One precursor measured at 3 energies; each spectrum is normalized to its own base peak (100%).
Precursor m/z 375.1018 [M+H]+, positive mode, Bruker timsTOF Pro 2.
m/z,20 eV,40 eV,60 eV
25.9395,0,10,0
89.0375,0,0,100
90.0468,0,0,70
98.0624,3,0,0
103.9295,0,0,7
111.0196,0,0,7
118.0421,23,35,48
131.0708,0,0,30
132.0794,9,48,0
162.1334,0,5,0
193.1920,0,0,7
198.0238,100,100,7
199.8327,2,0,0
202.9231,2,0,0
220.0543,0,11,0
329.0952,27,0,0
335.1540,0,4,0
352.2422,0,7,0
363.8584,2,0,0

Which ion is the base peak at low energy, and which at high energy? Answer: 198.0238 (C8H8NO3S+) and 89.0375 (C7H5+), respectively.
{"fragments": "329.0952 C17H17N2O3S+; 198.0238 C8H8NO3S+; 132.0794 C9H10N+; 118.0421 C8H6O+; 90.0468 C7H6+; 89.0375 C7H5+", "formula": "C18H18N2O5S", "smiles": "NS(=O)(=O)Cc1cccc(C(=O)N2Cc3ccccc3CC2C(=O)O)c1"}
